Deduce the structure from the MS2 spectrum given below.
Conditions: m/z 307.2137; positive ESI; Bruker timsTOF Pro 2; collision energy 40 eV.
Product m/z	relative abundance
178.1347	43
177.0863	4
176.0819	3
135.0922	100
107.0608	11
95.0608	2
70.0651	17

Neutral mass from [M+H]+: 307.2137 - 1.0073 = 306.2064 Da.
Formula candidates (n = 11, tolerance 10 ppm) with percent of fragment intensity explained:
C14H31N2O3P -2.6 ppm, 33%
C16H26N4O2 +2.8 ppm, 98%
C9H23FN10O +7.8 ppm, 35%
Fragment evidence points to C16H26N4O2; deviation +2.8 ppm, 6 rings plus double bonds.
Consistent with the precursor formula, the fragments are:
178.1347 C10H16N3+, loss of C6H11NO2
176.0819 C9H10N3O+, loss of C7H17NO
135.0922 C8H11N2+, loss of C8H16N2O2
107.0608 C6H7N2+, loss of C10H20N2O2
70.0651 C4H8N+, loss of C12H19N3O2
Correct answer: CC1CN(C(=O)CN2CCC(c3cnn(C)c3)CC2)CCO1 with formula C16H26N4O2
